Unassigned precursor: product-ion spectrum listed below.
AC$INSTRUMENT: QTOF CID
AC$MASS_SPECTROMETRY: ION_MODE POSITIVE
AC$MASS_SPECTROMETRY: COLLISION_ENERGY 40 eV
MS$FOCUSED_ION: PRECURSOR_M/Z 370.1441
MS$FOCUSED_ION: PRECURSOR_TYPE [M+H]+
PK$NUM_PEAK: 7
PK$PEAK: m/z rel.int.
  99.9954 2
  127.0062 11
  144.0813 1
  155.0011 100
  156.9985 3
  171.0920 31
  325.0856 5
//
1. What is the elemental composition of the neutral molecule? C19H20ClN5O
2. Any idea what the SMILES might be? CC(Nc1ncc(C(=O)N(C)C)cc1Cl)c1cccc(-n2ccnc2)c1
3. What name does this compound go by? 5-chloro-6-({1-[3-(1H-imidazol-1-yl)phenyl]ethyl}amino)-N,N-dimethylpyridine-3-carboxamide
